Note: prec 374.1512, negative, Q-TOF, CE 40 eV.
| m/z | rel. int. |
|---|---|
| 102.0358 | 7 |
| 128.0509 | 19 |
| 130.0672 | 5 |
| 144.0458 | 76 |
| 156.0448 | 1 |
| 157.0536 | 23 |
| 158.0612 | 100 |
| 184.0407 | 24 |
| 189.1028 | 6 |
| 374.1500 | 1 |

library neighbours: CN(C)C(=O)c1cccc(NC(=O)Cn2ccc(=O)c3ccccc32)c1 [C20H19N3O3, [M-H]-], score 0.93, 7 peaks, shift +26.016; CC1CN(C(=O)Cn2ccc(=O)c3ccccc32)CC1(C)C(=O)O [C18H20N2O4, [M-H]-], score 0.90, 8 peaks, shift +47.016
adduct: [M-H]-
neutral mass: 375.1583
formula: C22H21N3O3
fragments: 184.0407 C11H6NO2-; 158.0612 C10H8NO-; 144.0458 C9H6NO-
smiles: O=C(Cn1ccc(=O)c2ccccc21)Nc1cccc(CN2CCCC2=O)c1
